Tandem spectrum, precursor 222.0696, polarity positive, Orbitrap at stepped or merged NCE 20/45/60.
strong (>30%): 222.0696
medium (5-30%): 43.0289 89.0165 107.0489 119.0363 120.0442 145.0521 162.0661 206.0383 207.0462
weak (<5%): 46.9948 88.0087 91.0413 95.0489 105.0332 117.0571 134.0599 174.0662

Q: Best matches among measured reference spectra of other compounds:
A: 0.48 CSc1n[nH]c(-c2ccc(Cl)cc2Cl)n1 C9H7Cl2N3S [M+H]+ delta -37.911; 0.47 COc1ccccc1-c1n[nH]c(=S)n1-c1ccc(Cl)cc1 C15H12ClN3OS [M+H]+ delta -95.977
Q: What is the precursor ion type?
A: [M+H]+
Q: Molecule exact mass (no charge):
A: 221.0623
Q: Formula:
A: C10H11N3OS
Q: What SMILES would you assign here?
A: COc1ccccc1-c1nc(SC)n[nH]1
